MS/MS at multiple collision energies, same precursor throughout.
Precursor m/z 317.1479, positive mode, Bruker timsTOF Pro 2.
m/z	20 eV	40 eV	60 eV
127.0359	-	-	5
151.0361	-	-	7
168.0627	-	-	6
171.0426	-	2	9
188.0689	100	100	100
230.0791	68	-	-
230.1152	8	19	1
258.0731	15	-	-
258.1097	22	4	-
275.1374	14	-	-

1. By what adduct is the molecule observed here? [M+H]+
2. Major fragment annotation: 275.1374 C13H18F3N2O+; 258.1097 C13H15F3NO+; 258.0731 C12H11F3NO2+; 230.1152 C12H15F3N+; 230.0791 C11H11F3NO+; 188.0689 C9H9F3N+
3. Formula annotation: C15H19F3N2O2
4. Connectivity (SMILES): CCCNC(=O)C(C)(NC(C)=O)c1cccc(C(F)(F)F)c1
